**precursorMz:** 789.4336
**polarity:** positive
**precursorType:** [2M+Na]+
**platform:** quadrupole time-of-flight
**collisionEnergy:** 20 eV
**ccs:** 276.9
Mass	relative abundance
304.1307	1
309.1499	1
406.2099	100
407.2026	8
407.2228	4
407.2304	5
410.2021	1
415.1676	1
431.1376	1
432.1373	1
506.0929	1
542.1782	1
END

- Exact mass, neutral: 383.2209
- For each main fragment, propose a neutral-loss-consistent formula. 406.2099 C22H29N3NaO3+
- MolecularFormula: C22H29N3O3
- Number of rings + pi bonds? 10
- What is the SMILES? Cc1ccc2[nH]cc(CCC(=O)N3CC(C)C(C(=O)N4CCOCC4)C3)c2c1
